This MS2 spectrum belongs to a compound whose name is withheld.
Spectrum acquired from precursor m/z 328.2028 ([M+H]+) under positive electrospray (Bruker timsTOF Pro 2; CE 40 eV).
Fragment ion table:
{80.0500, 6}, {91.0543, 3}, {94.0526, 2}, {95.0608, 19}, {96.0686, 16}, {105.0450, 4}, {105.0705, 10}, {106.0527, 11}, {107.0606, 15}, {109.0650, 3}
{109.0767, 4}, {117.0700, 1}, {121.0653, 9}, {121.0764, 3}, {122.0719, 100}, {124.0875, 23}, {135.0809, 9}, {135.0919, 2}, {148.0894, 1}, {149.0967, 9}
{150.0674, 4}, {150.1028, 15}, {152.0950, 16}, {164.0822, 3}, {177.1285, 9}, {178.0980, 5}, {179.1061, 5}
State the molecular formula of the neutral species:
C19H25N3O2
Report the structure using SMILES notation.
Cc1ccc(C(C)C)c(OC(C)C(=O)N2CCc3[nH]ncc3C2)c1
Compound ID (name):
2-[5-methyl-2-(propan-2-yl)phenoxy]-1-{1H,4H,5H,6H,7H-pyrazolo[4,3-c]pyridin-5-yl}propan-1-one
